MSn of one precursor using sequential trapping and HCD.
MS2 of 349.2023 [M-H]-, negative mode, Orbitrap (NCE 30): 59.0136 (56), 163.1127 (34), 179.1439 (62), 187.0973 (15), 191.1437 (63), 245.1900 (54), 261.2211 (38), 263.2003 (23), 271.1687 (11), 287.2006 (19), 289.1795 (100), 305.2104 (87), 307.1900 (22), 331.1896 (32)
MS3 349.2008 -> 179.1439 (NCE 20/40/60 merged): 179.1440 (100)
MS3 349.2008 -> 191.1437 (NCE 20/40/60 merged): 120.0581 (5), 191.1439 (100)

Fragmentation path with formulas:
C20H29O5- -(C8H10O4)-> C12H19O-
C20H29O5- -(C7H10O4)-> C13H19O-
- Which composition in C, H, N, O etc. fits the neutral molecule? C20H30O5
- Chemical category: Fatty Acyls / Eicosanoids
- What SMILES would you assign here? CCC=CCC1C(=O)C=CC1(CCCCCCCC(=O)O)OC(C)=O
- Can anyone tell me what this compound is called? 2-Cyclopentene-1-octanoic acid, 1-(acetyloxy)-4-oxo-5-[(2Z)-2-penten-1-yl]-
